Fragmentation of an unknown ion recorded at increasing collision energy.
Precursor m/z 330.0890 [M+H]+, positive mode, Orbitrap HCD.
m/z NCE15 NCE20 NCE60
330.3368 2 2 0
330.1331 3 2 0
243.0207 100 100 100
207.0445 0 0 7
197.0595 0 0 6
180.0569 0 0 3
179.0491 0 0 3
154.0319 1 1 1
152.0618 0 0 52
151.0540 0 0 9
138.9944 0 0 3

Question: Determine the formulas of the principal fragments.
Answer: 243.0207 C14H8ClO2+, 152.0618 C12H8+
Question: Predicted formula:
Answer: C18H16ClNO3
Question: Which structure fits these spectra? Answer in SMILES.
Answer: O=C(c1ccc(Cl)cc1)c1ccccc1C(=O)N1CCOCC1
